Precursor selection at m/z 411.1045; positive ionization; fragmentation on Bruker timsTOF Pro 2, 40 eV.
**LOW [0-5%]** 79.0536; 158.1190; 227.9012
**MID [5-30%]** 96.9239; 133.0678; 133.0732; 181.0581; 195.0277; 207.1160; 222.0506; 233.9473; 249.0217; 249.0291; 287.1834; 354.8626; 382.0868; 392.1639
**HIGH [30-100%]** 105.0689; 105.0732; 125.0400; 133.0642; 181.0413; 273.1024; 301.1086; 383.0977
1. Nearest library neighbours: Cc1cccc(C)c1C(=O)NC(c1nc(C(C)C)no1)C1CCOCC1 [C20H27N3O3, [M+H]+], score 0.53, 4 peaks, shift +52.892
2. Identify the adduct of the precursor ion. [M+Na]+
3. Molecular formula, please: C19H15F3N4O2
4. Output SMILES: c1ccc(C(F)(F)F)c(-n2cc(C(=O)NC3CCOc4ccccc43)nn2)c1
5. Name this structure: N-(3,4-dihydro-2H-1-benzopyran-4-yl)-1-[2-(trifluoromethyl)phenyl]-1H-1,2,3-triazole-4-carboxamide
